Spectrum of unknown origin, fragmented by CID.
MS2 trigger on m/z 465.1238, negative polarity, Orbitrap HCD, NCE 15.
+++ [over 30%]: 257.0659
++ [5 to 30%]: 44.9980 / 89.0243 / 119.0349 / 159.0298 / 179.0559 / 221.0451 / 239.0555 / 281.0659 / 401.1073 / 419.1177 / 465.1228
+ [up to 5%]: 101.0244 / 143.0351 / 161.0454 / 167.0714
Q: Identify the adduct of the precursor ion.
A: [M+HCOO]-
Q: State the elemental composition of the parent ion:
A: C18H25O14-
Q: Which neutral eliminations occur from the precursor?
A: CH2O2 (formic acid from the adduct) to 419.1177
Q: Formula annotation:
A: C17H24O12
Q: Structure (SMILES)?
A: OC1C(O)C(CO)OC(OC2OC=C(C(=O)OC)C3(O)C(O)C4OC4(C)C23)C1O
Q: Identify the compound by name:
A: Sesamoside
Q: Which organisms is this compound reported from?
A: Sesamum angolense, Phlomoides tuberosa, Phlomoides rotata, Phlomoides younghushandii and 2 more
